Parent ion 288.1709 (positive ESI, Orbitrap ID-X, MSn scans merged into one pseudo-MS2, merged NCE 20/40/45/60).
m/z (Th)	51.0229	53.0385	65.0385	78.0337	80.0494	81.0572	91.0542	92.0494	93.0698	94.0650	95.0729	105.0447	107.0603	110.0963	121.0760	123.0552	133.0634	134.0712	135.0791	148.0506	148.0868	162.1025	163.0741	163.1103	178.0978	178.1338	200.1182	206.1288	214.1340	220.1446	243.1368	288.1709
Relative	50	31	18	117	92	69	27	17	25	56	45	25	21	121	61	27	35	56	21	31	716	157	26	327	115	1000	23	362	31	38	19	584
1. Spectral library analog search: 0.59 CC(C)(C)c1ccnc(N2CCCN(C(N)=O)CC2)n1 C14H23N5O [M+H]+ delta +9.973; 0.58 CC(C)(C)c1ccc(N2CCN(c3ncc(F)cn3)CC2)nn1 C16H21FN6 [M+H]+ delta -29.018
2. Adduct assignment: [M+H]+
3. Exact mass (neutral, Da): 287.1634
4. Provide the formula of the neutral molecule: C16H21N3O2
5. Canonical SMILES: CC(C)(C)c1ccnc(N2CCOC(c3ccco3)C2)n1
